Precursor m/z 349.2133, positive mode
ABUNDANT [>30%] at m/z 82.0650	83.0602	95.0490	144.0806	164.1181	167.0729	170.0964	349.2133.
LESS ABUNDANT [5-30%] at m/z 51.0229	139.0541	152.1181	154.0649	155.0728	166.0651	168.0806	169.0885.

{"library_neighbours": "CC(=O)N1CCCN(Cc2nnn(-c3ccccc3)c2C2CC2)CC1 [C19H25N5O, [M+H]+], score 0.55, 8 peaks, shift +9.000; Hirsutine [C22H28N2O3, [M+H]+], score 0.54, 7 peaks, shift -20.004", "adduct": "[M+H]+", "formula": "C20H24N6", "precursor_ion": "C20H25N6+", "fragments": "164.1181 C9H14N3+; 83.0602 C4H7N2+; 82.0650 C5H8N+", "smiles": "Cn1ccnc1C1CCN(Cc2nnn(-c3ccccc3)c2C2CC2)C1", "instrument": "Orbitrap ID-X, MSn scans merged into one pseudo-MS2", "collision_energy": "merged NCE 20/30/40/60"}
